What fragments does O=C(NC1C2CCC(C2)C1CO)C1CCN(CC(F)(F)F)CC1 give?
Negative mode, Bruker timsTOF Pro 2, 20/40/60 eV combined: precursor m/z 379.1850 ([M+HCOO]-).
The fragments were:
149.0724  3, 189.0849  15 = C8H11F2N2O-, 209.0905  5 = C8H12F3N2O-, 313.1735  20 = C16H23F2N2O2-, 333.1803  100 = C16H24F3N2O2-
